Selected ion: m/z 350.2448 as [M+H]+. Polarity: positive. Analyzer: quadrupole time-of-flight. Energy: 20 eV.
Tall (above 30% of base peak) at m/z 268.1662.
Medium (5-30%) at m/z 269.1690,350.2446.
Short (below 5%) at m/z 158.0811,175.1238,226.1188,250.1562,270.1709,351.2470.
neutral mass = 349.2365
fragments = 268.1662 C13H22N3O3+
formula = C19H31N3O3
smiles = CC(C)n1cc(C2CN(C(=O)COC3CCCCC3)CC2CO)cn1
